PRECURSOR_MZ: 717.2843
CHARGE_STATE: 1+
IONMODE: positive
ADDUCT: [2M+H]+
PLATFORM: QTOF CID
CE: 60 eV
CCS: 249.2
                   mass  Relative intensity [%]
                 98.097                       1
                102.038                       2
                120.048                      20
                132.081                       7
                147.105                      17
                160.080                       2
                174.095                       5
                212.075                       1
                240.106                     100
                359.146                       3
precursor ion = C32H53N4O6S4+
formula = C16H26N2O3S2
smiles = CCS(=O)(=O)c1ccc(NCC(C)(C)N2CCS(=O)CC2)cc1
